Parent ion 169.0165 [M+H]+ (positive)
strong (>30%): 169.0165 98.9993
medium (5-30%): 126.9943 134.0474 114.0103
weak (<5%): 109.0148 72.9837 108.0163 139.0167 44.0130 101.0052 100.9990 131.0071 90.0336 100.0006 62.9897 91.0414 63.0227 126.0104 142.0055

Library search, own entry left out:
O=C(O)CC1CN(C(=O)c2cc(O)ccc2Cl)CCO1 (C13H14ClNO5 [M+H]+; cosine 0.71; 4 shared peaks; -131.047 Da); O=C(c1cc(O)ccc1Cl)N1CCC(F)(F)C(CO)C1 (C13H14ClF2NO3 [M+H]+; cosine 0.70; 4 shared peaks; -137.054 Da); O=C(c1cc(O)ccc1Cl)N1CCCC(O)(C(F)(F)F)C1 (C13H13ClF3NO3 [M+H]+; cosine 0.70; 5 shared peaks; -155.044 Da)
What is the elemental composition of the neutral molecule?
C7H5ClN2O
For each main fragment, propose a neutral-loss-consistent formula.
134.0474 C7H6N2O+
Compound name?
Zoxazolamine
Which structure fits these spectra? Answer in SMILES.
Nc1nc2cc(Cl)ccc2o1
MS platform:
Orbitrap ID-X
Energy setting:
stepped or merged NCE 20/60
